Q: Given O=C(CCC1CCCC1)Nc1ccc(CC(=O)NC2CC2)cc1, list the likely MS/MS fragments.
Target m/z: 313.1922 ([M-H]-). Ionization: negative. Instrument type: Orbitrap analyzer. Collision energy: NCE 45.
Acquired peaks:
313.1909:999[C19H25N2O2-] 230.1539:629[C15H20NO-] 189.1024:442[C11H13N2O-] 41.9980:254[CNO-] 229.1462:225[C15H19NO-]
